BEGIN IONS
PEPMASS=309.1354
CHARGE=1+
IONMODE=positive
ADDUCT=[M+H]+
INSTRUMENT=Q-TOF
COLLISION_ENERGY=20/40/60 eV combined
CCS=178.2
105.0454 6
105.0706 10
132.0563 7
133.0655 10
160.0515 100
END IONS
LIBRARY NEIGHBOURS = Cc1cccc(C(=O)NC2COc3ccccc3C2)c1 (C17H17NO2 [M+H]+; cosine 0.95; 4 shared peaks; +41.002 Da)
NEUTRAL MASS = 308.1273
FORMULA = C17H16N4O2
SMILES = Cc1ccn2ncc(C(=O)NCc3ccc4c(c3)COC4)c2n1
